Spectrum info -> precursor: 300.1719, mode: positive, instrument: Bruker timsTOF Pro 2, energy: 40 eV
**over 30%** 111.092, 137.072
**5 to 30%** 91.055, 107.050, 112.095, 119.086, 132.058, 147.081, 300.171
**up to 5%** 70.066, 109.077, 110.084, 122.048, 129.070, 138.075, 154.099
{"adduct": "[M+H]+", "formula": "C17H21N3O2", "smiles": "Cc1nn(C)c(C)c1C(=O)NC1CCc2ccccc2OC1"}
